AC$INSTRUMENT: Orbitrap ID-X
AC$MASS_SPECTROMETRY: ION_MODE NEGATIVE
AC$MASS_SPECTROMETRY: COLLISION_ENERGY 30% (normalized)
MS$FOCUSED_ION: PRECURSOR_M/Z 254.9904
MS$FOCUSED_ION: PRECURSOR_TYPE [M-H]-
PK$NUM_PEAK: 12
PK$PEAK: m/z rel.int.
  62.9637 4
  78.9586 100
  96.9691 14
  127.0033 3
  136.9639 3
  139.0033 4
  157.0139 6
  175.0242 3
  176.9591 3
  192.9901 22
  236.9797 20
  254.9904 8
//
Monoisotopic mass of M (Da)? 255.9984. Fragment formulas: 236.9797 C6H6O8P-, 192.9901 C5H6O6P-, 157.0139 C6H5O5-, 96.9691 H2O4P-, 78.9586 O3P-. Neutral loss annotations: H2O (water) to 236.9797, H3O4P (phosphoric acid) to 157.0139. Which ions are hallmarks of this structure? 96.9691 = dihydrogen phosphate; 78.9586 = metaphosphate. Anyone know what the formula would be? C6H9O9P. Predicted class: Dihydrofurans / Furanones. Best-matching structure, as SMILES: O=C1OC(C(O)CO)C(O)=C1OP(=O)(O)O. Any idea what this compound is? L-Ascorbic acid 2-phosphate.
